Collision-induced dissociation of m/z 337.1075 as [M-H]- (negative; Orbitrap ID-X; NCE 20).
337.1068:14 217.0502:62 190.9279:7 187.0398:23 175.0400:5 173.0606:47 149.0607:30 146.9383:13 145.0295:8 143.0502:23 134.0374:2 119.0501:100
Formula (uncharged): C20H18O5. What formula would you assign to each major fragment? 217.0502 C12H9O4-, 173.0606 C11H9O2-, 149.0607 C9H9O2-, 143.0502 C10H7O-, 119.0501 C8H7O-. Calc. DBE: 12. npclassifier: Shikimates and Phenylpropanoids > Diarylheptanoids. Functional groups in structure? ketone; phenol; methoxy; benzene ring. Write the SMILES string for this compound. COc1cc(C=CC(=O)CC(=O)C=Cc2ccc(O)cc2)ccc1O. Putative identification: Demethoxycurcumin. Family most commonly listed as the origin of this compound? Zingiberaceae.
